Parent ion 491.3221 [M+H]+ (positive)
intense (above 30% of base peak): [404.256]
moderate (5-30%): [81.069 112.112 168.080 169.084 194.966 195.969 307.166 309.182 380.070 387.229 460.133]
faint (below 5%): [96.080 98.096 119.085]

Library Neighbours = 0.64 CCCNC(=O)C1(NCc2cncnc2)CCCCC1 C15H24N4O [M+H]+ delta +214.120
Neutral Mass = 490.3169
Formula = C27H38N8O
Precursor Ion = C27H39N8O+
Smiles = NC1CCC(Nc2nc(Nc3ccc(CN4CCOCC4)cc3)c3ncn(C4CCCC4)c3n2)CC1
Name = FLT3-IN-3
Instrument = Orbitrap ID-X
Collision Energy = 30% (normalized)
